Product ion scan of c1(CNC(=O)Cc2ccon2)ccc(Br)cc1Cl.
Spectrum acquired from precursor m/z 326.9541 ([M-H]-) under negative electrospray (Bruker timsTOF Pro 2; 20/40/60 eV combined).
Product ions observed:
m/z = 78.9178; 82.0299; 109.0392; 124.0283; 245.9113; 245.9159
abundance = 12; 5; 8; 100; 5; 6
